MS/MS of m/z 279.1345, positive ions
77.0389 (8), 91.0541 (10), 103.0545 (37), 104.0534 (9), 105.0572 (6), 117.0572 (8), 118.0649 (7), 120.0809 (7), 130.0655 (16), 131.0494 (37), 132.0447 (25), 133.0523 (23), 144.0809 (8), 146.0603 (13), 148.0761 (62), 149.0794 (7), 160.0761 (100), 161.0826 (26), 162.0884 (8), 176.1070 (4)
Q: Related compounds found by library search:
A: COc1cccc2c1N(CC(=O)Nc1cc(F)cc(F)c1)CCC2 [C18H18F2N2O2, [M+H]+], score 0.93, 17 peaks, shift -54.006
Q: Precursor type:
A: [M+H]+
Q: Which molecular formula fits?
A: C14H18N2O4
Q: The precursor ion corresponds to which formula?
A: C14H19N2O4+
Q: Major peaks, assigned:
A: 160.0761 C10H10NO+, 148.0761 C9H10NO+, 132.0447 C8H6NO+, 131.0494 C9H7O+, 103.0545 C8H7+
Q: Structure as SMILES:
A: COc1cccc2c1N(CC(=O)NCC(=O)O)CCC2
Q: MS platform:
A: Bruker timsTOF Pro 2
Q: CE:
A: 60 eV
Q: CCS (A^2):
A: 162.5
